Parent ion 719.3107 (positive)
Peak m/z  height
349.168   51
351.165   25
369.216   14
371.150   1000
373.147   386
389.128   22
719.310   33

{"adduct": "[2M+Na]+", "formula": "C19H25ClN2O2", "instrument": "Bruker timsTOF Pro 2", "collision_energy": "20/40/60 eV combined", "ccs": "261.9"}
